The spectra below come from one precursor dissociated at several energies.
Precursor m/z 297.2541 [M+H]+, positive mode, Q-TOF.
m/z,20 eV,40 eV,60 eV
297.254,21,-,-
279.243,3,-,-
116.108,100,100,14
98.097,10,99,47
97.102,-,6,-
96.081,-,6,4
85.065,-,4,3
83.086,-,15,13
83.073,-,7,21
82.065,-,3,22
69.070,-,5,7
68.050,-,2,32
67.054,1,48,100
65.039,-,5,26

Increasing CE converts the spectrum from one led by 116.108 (C6H14NO+) to one led by 67.054 (C5H7+).
1. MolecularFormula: C17H32N2O2
2. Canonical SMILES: CC(CCC1CCCCC1)NC(=O)N(C)CC1CC(O)C1
